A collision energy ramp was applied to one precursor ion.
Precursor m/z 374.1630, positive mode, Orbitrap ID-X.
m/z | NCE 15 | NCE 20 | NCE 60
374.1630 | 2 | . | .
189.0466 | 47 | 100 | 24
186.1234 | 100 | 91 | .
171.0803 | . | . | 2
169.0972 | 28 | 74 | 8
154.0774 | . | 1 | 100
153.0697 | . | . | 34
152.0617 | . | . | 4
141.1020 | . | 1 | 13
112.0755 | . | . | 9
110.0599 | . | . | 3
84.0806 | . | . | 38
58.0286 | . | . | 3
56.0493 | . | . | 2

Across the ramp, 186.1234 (C8H16N3O2+) is the base peak at the low end and 154.0774 (C12H10+) at the high end.
- What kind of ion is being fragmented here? [M+H]+
- Peak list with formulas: 189.0466 C12H10Cl+, 186.1234 C8H16N3O2+, 169.0972 C8H13N2O2+, 154.0774 C12H10+, 153.0697 C12H9+, 141.1020 C7H13N2O+, 84.0806 C5H10N+
- Neutral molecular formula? C20H24ClN3O2
- Tentative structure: CNC(=O)C1CCCN(C(=O)NC(C)c2ccc(Cl)c3ccccc23)C1
- What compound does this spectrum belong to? N1-[1-(4-chloronaphthalen-1-yl)ethyl]-N3-methylpiperidine-1,3-dicarboxamide
